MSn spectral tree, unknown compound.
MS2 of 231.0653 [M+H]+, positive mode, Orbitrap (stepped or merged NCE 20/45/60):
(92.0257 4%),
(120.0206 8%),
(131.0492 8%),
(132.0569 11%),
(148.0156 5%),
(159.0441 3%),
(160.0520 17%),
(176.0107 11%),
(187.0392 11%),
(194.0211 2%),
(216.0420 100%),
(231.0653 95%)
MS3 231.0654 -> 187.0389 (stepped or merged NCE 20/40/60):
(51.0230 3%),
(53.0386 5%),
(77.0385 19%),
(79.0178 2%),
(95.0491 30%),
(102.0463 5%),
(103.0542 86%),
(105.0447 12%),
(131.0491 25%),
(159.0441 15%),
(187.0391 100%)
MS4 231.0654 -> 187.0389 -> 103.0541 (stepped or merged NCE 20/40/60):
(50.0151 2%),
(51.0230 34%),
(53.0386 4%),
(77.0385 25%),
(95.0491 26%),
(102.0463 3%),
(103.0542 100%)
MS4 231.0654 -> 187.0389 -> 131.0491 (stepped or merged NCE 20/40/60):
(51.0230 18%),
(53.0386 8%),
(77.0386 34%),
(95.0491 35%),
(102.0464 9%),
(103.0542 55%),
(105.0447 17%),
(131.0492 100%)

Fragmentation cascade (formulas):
C13H11O4+ -(C2H4O)-> C11H7O3+ -(C2O2)-> C9H7O+
Best-fit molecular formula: C13H10O4. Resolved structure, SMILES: COc1c2ccoc2cc2oc(C)cc(=O)c12. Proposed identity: Visnagin.
